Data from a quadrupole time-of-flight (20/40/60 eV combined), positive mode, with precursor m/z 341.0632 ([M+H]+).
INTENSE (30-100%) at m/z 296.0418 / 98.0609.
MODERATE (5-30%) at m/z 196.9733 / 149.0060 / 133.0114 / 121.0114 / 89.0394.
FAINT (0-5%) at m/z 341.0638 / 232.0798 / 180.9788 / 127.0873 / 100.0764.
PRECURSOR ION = C14H17N2O4S2+
NEUTRAL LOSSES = CH3NO (formamide (or NH3 + CO)) to 296.0418
FORMULA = C14H16N2O4S2
RDBE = 8
GROUPS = amide; sulfonamide; benzene ring; morpholine; thiophene
NAME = (2R,3S)-4-(1-benzothiophene-3-sulfonyl)-2-methylmorpholine-3-carboxamide
SMILES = CC1OCCN(S(=O)(=O)c2csc3ccccc23)C1C(N)=O
